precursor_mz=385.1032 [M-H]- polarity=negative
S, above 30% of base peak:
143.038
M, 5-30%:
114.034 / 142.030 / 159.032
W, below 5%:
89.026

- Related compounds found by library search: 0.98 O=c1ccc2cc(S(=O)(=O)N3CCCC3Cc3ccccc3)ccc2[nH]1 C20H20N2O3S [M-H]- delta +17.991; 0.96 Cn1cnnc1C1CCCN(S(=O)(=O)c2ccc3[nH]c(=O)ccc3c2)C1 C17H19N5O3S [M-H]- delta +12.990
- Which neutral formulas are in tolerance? C15H22F3O6P (-0.3 ppm), C20H19FN2O3S (+1.1 ppm), C13H22ClF2N4O3P (+4.8 ppm), C19H22Cl2F2N2 (-6.0 ppm), C17H15FN6O4 (-8.8 ppm); 155 CHNOPSFCl formulas within 10 ppm
- Formula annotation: C20H19FN2O3S
- Formula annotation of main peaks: 143.038 C9H5NO-, 142.030 C9H4NO-, 114.034 C8H4N-
- Resolved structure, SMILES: c1cc2[nH]c(=O)ccc2cc1S(=O)(=O)N1CCCC1Cc1ccc(F)cc1
- Instrument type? Bruker timsTOF Pro 2
- Collision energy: 60 eV
- Collision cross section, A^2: 204.3
